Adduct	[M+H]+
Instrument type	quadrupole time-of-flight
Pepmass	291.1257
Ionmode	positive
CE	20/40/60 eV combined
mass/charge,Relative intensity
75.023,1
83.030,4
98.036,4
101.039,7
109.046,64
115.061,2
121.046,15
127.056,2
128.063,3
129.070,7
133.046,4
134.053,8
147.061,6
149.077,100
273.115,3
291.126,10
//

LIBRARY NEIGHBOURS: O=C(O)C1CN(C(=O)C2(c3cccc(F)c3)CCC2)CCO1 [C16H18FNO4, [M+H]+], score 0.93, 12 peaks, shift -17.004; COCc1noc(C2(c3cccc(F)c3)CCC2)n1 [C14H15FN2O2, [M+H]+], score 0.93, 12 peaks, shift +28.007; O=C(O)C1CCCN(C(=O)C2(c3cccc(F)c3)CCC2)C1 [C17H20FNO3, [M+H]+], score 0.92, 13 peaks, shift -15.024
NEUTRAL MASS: 290.1179
FORMULA: C14H15FN4O2
RDBE: 9
GROUPS: amide, benzene ring, aryl fluoride
SMILES: N(Cc1n[nH]c(=O)[nH]1)C(=O)C1(c2cccc(F)c2)CCC1
NAME: 1-(3-fluorophenyl)-N-[(5-oxo-4,5-dihydro-1H-1,2,4-triazol-3-yl)methyl]cyclobutane-1-carboxamide
